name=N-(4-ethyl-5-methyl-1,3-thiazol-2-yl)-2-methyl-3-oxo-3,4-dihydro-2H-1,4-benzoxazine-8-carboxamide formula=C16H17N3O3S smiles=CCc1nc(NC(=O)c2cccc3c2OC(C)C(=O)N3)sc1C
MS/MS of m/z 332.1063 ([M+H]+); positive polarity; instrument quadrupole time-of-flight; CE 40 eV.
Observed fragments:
91.055=2 [C7H7+]
106.065=2 [C7H8N+]
119.050=12 [C8H7O+]
136.040=18 [C7H6NO2+]
144.045=4 [C9H6NO+]
146.024=2 [C8H4NO2+]
148.040=4 [C8H6NO2+]
162.056=39 [C9H8NO2+]
172.040=16 [C10H6NO2+]
190.051=100 [C10H8NO3+]
CCS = 176.9
